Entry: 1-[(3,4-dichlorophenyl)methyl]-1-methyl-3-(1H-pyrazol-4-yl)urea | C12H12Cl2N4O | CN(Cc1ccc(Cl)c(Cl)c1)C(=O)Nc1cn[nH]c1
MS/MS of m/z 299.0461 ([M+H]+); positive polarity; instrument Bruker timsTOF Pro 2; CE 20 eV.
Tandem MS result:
strong (>30%): 110.0353 158.9767 299.0469
medium (5-30%): 190.0190
weak (<5%): 242.0241
